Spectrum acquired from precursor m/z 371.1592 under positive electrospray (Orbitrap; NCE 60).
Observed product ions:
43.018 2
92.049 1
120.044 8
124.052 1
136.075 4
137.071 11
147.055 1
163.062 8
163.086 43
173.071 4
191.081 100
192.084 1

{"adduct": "[M+H]+", "formula": "C20H22N2O5", "smiles": "COc1ccc(C(=O)CCNc2ccc3c(c2)OC(C)C(=O)N3)cc1OC"}
